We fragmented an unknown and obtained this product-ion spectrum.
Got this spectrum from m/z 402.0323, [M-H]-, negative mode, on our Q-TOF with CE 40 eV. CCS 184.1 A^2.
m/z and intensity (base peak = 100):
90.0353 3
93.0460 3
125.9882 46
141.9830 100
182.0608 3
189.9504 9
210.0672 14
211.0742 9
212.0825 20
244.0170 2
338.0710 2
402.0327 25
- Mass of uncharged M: 403.0394
- Which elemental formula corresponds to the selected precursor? C18H13ClN3O4S-
- Molecular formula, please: C18H14ClN3O4S
- What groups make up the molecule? amide, phenol, aniline nitrogen, sulfonamide, benzene ring, pyridine, aryl chloride
- SMILES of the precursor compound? O=C(Nc1ccncc1)c1cccc(NS(=O)(=O)c2cccc(Cl)c2O)c1
